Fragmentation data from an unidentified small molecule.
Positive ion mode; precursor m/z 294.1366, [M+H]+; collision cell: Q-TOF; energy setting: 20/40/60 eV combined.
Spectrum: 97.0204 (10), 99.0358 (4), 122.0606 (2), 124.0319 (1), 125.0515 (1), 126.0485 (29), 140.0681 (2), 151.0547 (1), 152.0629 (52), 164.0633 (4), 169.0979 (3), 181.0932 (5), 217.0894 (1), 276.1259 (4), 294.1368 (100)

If [M+H]+ is correct, the neutral compound is 294.1366 - 1.0073 = 293.1293 Da.
Of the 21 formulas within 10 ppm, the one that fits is C13H16FN5O2 (+1.8 ppm, RDBE 8).
Product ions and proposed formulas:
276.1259 C13H15FN5O+, loss of water (H2O)
169.0979 C8H13N2O2+, loss of C5H4FN3
164.0633 C8H7FN3+, loss of C5H10N2O2
152.0629 C7H7FN3+, loss of C6H10N2O2
99.0358 C4H4FN2+, loss of C9H13N3O2
97.0204 C4H2FN2+, loss of C9H15N3O2
Assigned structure CNC(=O)C1CC(=O)N(C2CN(c3ncc(F)cn3)C2)C1; molecular formula C13H16FN5O2.
